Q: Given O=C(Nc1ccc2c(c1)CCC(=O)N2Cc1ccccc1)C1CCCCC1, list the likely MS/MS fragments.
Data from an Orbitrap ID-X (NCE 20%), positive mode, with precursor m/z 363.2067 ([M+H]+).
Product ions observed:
* 83.0853 : 3 "C6H11+"
* 91.0540 : 22 "C7H7+"
* 253.1333 : 11 "C16H17N2O+"
* 285.1598 : 4 "C17H21N2O2+"
* 363.2062 : 100 "C23H27N2O2+"
